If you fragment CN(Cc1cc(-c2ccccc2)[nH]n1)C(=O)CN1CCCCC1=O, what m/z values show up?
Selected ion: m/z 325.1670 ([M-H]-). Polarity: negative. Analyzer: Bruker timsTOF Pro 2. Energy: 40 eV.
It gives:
strong (>30%): 169.098
medium (5-30%): 81.034 87.057 113.036 186.104
weak (<5%): 112.076
